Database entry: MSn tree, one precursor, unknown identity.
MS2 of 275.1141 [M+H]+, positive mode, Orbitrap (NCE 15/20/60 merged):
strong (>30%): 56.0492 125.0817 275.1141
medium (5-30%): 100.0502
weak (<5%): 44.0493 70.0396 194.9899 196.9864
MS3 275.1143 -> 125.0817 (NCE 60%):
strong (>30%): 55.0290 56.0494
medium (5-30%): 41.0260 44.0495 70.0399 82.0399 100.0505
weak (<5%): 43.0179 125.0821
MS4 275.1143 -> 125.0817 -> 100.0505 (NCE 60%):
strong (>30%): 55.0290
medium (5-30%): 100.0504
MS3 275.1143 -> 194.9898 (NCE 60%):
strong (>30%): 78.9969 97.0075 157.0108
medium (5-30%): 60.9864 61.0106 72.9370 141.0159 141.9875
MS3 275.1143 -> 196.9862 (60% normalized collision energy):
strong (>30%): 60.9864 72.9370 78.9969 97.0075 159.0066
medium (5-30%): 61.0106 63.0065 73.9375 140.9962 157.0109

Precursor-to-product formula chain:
C13H15N4O3+ -(C8H6O3)-> C5H9N4+
formula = C13H14N4O3
smiles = COc1ccc(O)c(C(=O)N2CCn3cnnc3C2)c1
